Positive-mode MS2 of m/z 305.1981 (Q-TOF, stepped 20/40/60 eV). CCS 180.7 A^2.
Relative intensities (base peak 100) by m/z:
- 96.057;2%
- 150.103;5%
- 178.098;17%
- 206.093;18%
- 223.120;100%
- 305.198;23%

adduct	[M+H]+
formula	C16H24N4O2
smiles	CC1CN(c2cncc(OC3CCCCC3)n2)CC1C(N)=O
